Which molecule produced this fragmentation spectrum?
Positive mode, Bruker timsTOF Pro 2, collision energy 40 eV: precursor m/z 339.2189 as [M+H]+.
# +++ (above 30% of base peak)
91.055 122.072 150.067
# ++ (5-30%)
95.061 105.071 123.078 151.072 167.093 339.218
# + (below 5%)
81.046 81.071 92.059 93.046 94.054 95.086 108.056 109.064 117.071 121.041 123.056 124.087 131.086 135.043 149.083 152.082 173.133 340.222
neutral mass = 338.2107
precursor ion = C20H27N4O+
diagnostic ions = 91.055 = benzyl/tropylium
formula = C20H26N4O
rdbe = 10
groups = amide, aniline nitrogen, benzene ring
smiles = CN(CC(=O)NC(c1ccccc1)C1CCCCC1)c1cnccn1
